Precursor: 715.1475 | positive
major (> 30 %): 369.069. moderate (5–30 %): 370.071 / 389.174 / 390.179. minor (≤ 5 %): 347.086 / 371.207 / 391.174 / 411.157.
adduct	[2M+Na]+
formula	C17H15FN2O3S
precursor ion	C34H30F2N4NaO6S2+
instrument	Bruker timsTOF Pro 2
collision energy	20/40/60 eV combined
ccs	208.7
